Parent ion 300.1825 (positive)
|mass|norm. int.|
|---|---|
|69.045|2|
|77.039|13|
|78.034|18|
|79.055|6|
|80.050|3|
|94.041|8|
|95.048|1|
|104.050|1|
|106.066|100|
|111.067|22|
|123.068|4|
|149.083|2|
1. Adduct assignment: [M+H]+
2. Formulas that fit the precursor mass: C13H22FN5O2 (-1.8 ppm), C16H21N5O (+2.0 ppm), C15H25NO5 (+6.5 ppm), C10H26ClN5O3 (+9.4 ppm); 17 CHNOPSFCl formulas within 10 ppm
3. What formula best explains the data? C16H21N5O
4. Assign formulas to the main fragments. 123.068 C5H7N4+, 111.067 C4H7N4+, 106.066 C7H8N+, 94.041 C4H4N3+, 80.050 C5H6N+, 78.034 C5H4N+, 77.039 C6H5+
5. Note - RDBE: 9
6. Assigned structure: c1cncc(CCNc2nccc(NC3CCCOC3)n2)c1
7. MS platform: Bruker timsTOF Pro 2
8. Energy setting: 60 eV
9. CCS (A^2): 173.7
